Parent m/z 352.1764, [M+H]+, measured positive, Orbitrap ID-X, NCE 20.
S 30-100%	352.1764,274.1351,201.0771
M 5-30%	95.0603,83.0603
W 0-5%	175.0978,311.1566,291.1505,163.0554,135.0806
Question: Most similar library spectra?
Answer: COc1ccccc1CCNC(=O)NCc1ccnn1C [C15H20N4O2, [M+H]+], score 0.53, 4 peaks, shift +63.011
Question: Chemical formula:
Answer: C19H21N5O2
Question: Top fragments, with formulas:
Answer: 201.0771 C10H9N4O+, 83.0603 C4H7N2+
Question: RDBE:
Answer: 12
Question: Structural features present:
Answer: methoxy, urea, benzene ring, pyridine, imidazole
Question: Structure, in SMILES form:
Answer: c1cc(-n2ccnc2)ncc1CNC(=O)NCCc1cccc(OC)c1
